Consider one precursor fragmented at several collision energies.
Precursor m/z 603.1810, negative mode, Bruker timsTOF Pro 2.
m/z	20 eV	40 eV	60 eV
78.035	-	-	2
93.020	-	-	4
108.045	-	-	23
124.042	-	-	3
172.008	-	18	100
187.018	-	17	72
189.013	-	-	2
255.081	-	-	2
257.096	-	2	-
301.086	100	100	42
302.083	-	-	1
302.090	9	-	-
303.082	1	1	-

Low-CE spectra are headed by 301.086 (C12H17N2O5S-); high-CE spectra are headed by 172.008 (C6H6NO3S-).
adduct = [2M-H]-
formula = C12H18N2O5S
smiles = COc1cncc(S(=O)(=O)NC(CC(C)C)C(=O)O)c1
